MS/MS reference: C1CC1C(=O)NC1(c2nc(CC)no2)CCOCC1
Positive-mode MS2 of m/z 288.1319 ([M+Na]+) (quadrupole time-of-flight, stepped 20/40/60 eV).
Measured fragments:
80.048:2 94.064:10 95.073:2 106.065:6 132.080:3 135.093:31 152.113:3 152.118:3 161.062:2 178.098:30 288.133:100
Collision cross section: 170.7
